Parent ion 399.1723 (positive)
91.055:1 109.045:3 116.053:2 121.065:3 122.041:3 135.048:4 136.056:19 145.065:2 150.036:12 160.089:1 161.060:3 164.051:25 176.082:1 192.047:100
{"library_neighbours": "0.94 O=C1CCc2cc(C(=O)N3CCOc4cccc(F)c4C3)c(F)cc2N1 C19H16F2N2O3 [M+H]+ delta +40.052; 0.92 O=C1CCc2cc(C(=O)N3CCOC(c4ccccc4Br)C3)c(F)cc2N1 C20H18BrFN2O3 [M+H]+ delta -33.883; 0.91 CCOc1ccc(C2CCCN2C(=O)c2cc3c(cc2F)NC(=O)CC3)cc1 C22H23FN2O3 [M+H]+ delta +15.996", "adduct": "[M+H]+", "neutral_mass": "398.1642", "formula": "C22H23FN2O4", "fragments": "192.047 C10H7FNO2+; 164.051 C9H7FNO+; 150.036 C8H5FNO+; 136.056 C8H7FN+; 135.048 C8H6FN+; 122.041 C7H5FN+", "rdbe": "12", "smiles": "COc1ccc(OC)c(C2CCCN2C(=O)c2cc3c(cc2F)NC(=O)CC3)c1", "instrument": "Bruker timsTOF Pro 2", "collision_energy": "60 eV", "ccs": "185.6"}
